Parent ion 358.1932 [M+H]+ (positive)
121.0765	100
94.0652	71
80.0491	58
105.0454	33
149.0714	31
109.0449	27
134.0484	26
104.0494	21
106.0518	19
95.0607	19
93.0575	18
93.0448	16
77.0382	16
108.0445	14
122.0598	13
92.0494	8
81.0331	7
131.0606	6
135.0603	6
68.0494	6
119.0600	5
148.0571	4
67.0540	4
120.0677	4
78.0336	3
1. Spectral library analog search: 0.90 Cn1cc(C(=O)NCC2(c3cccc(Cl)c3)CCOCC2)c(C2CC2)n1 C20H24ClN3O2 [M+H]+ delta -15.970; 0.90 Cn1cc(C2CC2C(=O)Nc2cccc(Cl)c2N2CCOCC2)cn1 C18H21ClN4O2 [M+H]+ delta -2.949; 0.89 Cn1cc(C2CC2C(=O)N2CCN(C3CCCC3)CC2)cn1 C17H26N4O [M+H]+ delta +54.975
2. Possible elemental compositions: C14H32ClN3O3S (+1.8 ppm), C20H24FN3O2 (+1.9 ppm), C18H29FNO3P (-2.8 ppm), C17H25F6N (-8.9 ppm), C11H28ClN7O4 (-9.0 ppm); 48 CHNOPSFCl formulas within 10 ppm
3. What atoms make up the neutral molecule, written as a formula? C20H24FN3O2
4. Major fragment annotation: 121.0765 C7H9N2+, 94.0652 C6H8N+, 80.0491 C5H6N+
5. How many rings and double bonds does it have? 10
6. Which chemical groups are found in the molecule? amide, alcohol, benzene ring, piperidine, pyrazole, aryl fluoride
7. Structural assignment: Cn1cc(C2CC2C(=O)N2CCC(O)(Cc3ccccc3F)CC2)cn1
8. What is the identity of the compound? 4-[(2-fluorophenyl)methyl]-1-[(1R,2R)-2-(1-methyl-1H-pyrazol-4-yl)cyclopropanecarbonyl]piperidin-4-ol
9. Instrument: Bruker timsTOF Pro 2
10. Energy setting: 60 eV
11. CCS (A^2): 188.4
